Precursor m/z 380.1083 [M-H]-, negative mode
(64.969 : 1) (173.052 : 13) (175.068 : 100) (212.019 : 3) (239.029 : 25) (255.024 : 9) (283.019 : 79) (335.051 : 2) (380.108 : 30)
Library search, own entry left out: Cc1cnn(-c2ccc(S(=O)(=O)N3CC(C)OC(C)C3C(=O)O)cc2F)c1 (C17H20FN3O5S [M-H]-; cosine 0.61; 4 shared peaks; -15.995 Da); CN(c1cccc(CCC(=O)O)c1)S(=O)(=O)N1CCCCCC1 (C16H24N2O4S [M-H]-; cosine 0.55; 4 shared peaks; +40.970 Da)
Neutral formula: C17H20FN3O4S
Substructures: carboxylic acid; sulfonamide; benzene ring; indole; piperidine; pyrrolidine; aryl fluoride
Predicted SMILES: O=C(O)C(Cc1c[nH]c2cc(F)ccc12)NS(=O)(=O)N1CC2CCC1C2
Which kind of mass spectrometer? Bruker timsTOF Pro 2
Which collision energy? 20 eV
Collision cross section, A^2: 200.0
